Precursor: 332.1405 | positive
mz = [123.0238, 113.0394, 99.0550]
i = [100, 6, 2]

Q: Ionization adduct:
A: [M+H]+
Q: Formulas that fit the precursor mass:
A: C17H18FN3O3 (0.0 ppm), C8H20F2N7O3P (-0.3 ppm), C13H17N9S (+1.4 ppm); 29 CHNOPSFCl formulas within 5 ppm
Q: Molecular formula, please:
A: C17H18FN3O3
Q: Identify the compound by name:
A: 1-(2-fluorobenzoyl)-N-(5-methyl-1,2-oxazol-3-yl)piperidine-4-carboxamide
Q: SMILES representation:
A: Cc1cc(NC(=O)C2CCN(C(=O)c3ccccc3F)CC2)no1
Q: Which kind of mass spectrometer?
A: Orbitrap ID-X
Q: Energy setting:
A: 60% (normalized)
